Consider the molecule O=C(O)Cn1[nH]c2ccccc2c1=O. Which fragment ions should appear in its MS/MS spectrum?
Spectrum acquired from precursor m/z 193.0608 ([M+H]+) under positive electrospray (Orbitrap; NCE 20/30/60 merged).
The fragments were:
[65.0382,5]; [91.0412,5]; [92.0252,21]; [92.0490,11]; [119.0362,20]; [119.0599,14]; [120.0440,4]; [137.0467,27]; [147.0550,100]; [193.0607,22]
